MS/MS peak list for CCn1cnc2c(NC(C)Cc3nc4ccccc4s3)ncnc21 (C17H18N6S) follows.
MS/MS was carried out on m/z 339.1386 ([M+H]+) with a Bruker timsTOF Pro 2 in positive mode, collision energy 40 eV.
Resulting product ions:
Mz: [109.0113,136.0625,148.0222,162.0781,164.0937,176.0536,190.1095]
int: [3,14,4,10,33,100,26]
ion: [null,"C5H6N5+","C8H6NS+","C7H8N5+","C7H10N5+","C10H10NS+","C9H12N5+"]
Ion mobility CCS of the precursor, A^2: 179.9
